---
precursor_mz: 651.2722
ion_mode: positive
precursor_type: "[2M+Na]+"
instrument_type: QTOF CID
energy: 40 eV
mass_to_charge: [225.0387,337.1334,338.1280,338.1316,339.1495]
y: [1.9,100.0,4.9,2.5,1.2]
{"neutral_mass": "314.1431", "formula": "C18H19FN2O2", "precursor_ion": "C36H38F2N4NaO4+"}
